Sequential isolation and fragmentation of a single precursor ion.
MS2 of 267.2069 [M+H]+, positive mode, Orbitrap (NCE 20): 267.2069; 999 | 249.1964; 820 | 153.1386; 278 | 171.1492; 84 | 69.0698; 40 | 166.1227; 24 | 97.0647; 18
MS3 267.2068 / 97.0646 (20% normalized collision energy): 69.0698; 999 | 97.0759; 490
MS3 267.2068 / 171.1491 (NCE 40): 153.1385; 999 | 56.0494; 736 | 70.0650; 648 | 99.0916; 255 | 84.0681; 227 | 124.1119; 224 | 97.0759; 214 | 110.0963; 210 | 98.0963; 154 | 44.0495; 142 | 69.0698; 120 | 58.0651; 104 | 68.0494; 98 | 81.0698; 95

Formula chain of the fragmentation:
C15H27N2O2+, minus C9H18N2O gives C6H9O+
C15H27N2O2+, minus C6H8O gives C9H19N2O+
Q: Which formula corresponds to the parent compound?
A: C15H26N2O2
Q: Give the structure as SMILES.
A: O=C(C1CCCC1)N1CCN(CC(O)C2CC2)CC1
